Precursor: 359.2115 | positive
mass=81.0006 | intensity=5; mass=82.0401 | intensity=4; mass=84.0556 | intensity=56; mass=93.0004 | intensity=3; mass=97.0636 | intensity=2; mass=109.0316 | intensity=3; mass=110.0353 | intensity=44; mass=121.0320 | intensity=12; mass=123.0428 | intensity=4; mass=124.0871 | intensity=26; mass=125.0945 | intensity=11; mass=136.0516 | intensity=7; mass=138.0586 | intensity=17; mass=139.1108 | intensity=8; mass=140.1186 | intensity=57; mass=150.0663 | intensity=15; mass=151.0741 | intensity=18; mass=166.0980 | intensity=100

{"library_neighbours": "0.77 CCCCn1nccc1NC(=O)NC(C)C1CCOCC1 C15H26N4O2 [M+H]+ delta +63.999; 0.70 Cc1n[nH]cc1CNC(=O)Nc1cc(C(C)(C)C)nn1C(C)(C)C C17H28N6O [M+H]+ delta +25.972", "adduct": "[M+H]+", "candidate_formulas": "C16H30N4O3S (+1.0 ppm), C13H31FN4O4S (-2.2 ppm), C17H23FN8 (+3.5 ppm), C22H31O2P (-5.4 ppm), C14H29F3N4OS (+7.8 ppm); 39 CHNOPSFCl formulas within 10 ppm", "formula": "C16H30N4O3S", "precursor_ion": "C16H31N4O3S+", "fragments": "166.0980 C8H12N3O+, 140.1186 C7H14N3+, 138.0586 C4H12NO2S+, 121.0320 C4H9O2S+, 109.0316 C3H9O2S+, 81.0006 CH5O2S+", "smiles": "CCS(=O)(=O)CCNC(=O)Nc1cc(C(C)(C)C)nn1C(C)(C)C", "instrument": "Bruker timsTOF Pro 2", "collision_energy": "60 eV", "ccs": "190.8"}
